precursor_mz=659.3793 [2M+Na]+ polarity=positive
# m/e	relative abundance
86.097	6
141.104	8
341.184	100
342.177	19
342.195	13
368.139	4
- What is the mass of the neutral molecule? 318.1943
- Molecular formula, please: C18H26N2O3
- State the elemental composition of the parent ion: C36H52N4NaO6+
- Product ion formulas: 341.184 C18H26N2NaO3+; 141.104 C7H13N2O+; 86.097 C5H12N+
- Annotated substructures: amide; tertiary amine; morpholine; furan
- What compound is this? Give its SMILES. Cc1ccc(CN(C(=O)CN2CCOC3CCCC32)C2CC2)o1
- MS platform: Bruker timsTOF Pro 2
- CE: 60 eV
- Collision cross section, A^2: 252.3
